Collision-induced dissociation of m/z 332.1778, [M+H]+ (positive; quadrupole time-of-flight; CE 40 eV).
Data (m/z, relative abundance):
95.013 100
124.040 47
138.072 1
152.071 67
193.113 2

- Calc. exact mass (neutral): 331.1696
- The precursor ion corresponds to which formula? C18H23FN3O2+
- Determine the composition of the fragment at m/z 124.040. C6H6NO2+
- What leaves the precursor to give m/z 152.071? C10H13FN2
- From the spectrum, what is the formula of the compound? C18H22FN3O2
- Compute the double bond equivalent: 9
- Can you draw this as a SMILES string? O=C(NCCCN1CCN(c2ccccc2F)CC1)c1ccco1
